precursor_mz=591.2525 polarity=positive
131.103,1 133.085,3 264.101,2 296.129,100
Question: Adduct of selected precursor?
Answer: [2M+H]+
Question: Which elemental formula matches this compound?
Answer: C15H18FNO4
Question: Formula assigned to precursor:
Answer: C30H37F2N2O8+
Question: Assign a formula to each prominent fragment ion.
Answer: 296.129 C15H19FNO4+
Question: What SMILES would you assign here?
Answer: COCc1cc(C(=O)N2CCC(C)(C(=O)O)C2)ccc1F
Question: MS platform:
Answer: Bruker timsTOF Pro 2
Question: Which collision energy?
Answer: 20 eV
Question: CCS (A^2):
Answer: 225.2
